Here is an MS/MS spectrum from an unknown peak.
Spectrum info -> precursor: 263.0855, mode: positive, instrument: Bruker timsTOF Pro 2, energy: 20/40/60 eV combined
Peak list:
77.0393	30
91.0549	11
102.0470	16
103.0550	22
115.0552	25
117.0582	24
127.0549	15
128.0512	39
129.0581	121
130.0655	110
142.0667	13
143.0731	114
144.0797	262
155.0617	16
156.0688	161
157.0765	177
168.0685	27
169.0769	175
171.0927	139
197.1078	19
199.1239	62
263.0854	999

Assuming [M+H]+, subtracting the adduct gives 263.0855 - 1.0073 = 262.0782 Da for the neutral.
Neutral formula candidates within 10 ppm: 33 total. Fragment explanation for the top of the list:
C11H8F2N6 +1.4 ppm, 84%
C13H14N2O2S +2.4 ppm, 98%
C8H9F3N6O -2.9 ppm, 95%
The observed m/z 199.1239 matches C13H15N2+, which is contained in C13H14N2O2S and absent from C8H9F3N6O.
Of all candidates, C13H14N2O2S explains the product ions best (+2.4 ppm, RDBE 8).
Can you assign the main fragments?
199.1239 C13H15N2+, loss of sulfur dioxide (O2S)
171.0927 C11H11N2+, loss of C2H4O2S
169.0769 C11H9N2+, loss of C2H6O2S
157.0765 C10H9N2+, loss of C3H6O2S
156.0688 C10H8N2+, loss of C3H7O2S
130.0655 C9H8N+, loss of C4H7NO2S
129.0581 C9H7N+, loss of C4H8NO2S
Here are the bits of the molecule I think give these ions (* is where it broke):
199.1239 *CCN(CC*)c1ccnc2ccccc12
130.0655 *c1ccnc2ccccc12
129.0581 *c1ccnc2ccccc12
These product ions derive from O=S1(=O)CCN(c2ccnc3ccccc23)CC1, molecular formula C13H14N2O2S.
